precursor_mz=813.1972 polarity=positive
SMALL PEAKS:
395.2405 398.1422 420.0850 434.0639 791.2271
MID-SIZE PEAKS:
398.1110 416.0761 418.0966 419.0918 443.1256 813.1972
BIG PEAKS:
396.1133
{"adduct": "[2M+Na]+", "neutral_mass": "395.1052", "formula": "C19H17N5O3S", "precursor_ion": "C38H34N10NaO6S2+", "rdbe": "14", "instrument": "Bruker timsTOF Pro 2", "collision_energy": "20 eV", "ccs": "288.3"}
